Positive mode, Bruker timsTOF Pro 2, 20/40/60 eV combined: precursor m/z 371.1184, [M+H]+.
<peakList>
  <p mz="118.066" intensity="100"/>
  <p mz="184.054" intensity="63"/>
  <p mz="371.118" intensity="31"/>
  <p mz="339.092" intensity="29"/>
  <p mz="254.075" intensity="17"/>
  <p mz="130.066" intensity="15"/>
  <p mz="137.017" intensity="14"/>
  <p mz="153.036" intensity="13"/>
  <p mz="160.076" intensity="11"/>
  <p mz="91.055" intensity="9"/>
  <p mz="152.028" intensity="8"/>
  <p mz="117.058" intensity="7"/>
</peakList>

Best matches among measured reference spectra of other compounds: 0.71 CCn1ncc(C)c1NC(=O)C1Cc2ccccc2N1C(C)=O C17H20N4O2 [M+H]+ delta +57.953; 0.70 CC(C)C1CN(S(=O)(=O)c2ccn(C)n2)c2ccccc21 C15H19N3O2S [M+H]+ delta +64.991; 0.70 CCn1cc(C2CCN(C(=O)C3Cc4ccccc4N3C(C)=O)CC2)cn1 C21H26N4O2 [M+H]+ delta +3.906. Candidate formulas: C13H22O12 (0.0 ppm), C12H24Cl2N6OS (+0.5 ppm), C18H18N4O3S (+3.1 ppm), C15H22ClF3N2OS (+4.8 ppm), C13H21F6O3P (-5.7 ppm); 123 CHNOPSFCl formulas within 10 ppm. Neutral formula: C18H18N4O3S. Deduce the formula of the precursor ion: C18H19N4O3S+. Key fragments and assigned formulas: 339.092 C17H15N4O2S+, 254.075 C14H12N3S+, 184.054 C7H10N3OS+, 160.076 C10H10NO+, 152.028 C6H6N3S+, 130.066 C9H8N+, 118.066 C8H8N+, 91.055 C7H7+. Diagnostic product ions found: 91.055 = benzyl/tropylium. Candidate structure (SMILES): COCc1nc(Cc2noc(C3Cc4ccccc4N3C(C)=O)n2)cs1.
